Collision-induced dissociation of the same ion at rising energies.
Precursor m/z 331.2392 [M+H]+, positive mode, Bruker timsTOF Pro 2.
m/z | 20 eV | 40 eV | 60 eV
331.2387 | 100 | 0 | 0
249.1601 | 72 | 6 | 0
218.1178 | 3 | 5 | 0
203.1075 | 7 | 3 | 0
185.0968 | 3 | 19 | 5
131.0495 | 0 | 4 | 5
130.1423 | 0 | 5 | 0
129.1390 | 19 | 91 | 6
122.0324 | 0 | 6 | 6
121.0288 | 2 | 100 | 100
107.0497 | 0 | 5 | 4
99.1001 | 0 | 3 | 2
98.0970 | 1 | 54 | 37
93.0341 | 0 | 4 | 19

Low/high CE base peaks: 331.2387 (C20H31N2O2+) / 121.0288 (C7H5O2+).
fragments: 249.1601 C14H21N2O2+, 185.0968 C13H13O+, 129.1390 C7H17N2+, 121.0288 C7H5O2+, 98.0970 C6H12N+, 93.0341 C6H5O+
formula: C20H30N2O2
smiles: CNCC1CCCN(C(=O)c2ccccc2OC2CCCCC2)C1
